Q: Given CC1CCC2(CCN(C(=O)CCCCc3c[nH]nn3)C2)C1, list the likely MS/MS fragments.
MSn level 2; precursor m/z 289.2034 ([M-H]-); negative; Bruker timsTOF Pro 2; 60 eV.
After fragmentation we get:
66.010   5% C2N3-
67.020   9% C4H3O-
80.025   2% C3H2N3-
81.033   91% C5H5O-
83.049   4% C5H7O-
83.063   3%
94.042   100% C4H4N3-
95.051   13% C6H7O-
96.046   4% C5H6NO-
102.034   6%
106.030   4%
106.045   3%
107.048   2% C7H7O-
108.044   74% C6H6NO-
108.082   2% C7H10N-
120.046   3%
121.028   2%
122.072   9% C6H8N3-
150.066   26% C7H8N3O-
